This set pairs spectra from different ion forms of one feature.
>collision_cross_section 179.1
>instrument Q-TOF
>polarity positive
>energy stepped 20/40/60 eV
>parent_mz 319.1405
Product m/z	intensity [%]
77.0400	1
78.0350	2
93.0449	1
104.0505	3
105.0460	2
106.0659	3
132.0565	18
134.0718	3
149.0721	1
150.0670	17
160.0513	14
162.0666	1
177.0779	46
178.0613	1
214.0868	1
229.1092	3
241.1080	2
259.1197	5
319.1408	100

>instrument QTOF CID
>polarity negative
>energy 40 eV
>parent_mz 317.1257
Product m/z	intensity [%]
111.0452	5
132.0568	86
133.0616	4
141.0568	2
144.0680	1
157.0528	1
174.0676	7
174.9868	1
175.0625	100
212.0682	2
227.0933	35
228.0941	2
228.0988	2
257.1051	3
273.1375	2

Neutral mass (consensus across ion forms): 318.1332 from 319.1405 as [M+H]+; 318.1330 from 317.1257 as [M-H]-
1. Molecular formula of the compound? C15H18N4O4
2. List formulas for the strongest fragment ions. from the [M-H]- precursor, 257.1051 C13H13N4O2-, 227.0933 C12H11N4O-, 175.0625 C8H7N4O-, 132.0568 C7H6N3-, 111.0452 C6H7O2-
3. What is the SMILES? Cc1[nH]nc2ncc(C(=O)NC3(CC(=O)O)CCOCC3)cc12
